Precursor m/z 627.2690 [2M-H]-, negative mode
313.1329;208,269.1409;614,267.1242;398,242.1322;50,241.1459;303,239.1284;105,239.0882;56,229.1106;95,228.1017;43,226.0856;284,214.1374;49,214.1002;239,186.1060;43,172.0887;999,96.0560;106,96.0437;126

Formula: C16H18N4O3
Smiles: Cc1nc(C)n(-c2ccc(C(=O)N(CC(=O)O)C3CC3)cc2)n1
Instrument: Bruker timsTOF Pro 2
Collision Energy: 60 eV
Ccs: 249.2
